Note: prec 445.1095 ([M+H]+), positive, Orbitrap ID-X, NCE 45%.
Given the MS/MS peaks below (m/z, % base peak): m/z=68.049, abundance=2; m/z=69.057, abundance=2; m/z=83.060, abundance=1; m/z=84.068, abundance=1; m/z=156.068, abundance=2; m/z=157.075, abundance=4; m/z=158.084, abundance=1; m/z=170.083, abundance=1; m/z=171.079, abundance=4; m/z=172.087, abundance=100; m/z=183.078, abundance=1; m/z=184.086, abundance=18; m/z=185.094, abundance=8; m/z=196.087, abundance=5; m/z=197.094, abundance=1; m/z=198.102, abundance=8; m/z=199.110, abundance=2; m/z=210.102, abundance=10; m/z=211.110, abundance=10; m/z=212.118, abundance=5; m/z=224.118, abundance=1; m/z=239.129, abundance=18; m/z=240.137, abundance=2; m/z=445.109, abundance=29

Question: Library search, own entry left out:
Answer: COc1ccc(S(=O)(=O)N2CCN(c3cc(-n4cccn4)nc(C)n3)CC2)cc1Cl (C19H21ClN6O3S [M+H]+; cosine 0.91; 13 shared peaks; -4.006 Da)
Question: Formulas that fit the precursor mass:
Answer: C21H21ClN4O3S (-0.1 ppm), C12H23F3N2O10S (-0.7 ppm), C24H14F2N4O3 (-2.6 ppm), C23H22Cl2F4 (-2.8 ppm); 170 CHNOPSFCl formulas within 5 ppm
Question: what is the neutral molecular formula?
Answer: C21H21ClN4O3S
Question: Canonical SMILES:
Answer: COc1ccc(Cl)cc1S(=O)(=O)N1CCN(c2ccc(-c3ccccc3)nn2)CC1
